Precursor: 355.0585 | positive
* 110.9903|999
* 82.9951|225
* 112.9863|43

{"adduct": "[M+H]+", "formula": "C15H15FN2O3S2", "precursor_ion": "C15H16FN2O3S2+", "fragments": "112.9863 C5H2FS+; 110.9903 C5H3OS+; 82.9951 C4H3S+", "groups": "amide; sulfonamide; benzene ring; piperazine; thiophene; aryl fluoride", "smiles": "O=C(c1ccsc1)N1CCN(S(=O)(=O)c2ccc(F)cc2)CC1", "instrument": "Bruker timsTOF Pro 2", "collision_energy": "60 eV", "ccs": "176.5"}
